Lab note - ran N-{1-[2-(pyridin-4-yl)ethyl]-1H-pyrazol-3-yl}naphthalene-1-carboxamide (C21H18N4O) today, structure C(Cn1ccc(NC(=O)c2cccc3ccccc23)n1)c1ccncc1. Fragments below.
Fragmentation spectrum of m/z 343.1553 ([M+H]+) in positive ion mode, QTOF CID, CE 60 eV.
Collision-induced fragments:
77.0382 80
78.0335 59
79.0541 41
106.0654 999
127.0547 118
155.0503 37
